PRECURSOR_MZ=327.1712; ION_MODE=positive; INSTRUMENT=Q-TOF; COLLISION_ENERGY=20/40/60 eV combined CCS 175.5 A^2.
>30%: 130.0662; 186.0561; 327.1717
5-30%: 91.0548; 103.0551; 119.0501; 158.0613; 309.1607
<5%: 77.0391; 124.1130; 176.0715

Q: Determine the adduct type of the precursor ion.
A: [M+H]+
Q: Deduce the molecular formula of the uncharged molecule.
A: C19H22N2O3
Q: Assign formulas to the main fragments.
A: 186.0561 C11H8NO2+; 158.0613 C10H8NO+; 130.0662 C9H8N+
Q: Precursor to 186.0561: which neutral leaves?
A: C8H15NO
Q: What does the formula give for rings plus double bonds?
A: 10
Q: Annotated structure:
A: Cc1ccc(-c2ocnc2C(=O)N2CC3CCCC(C2)C3O)cc1
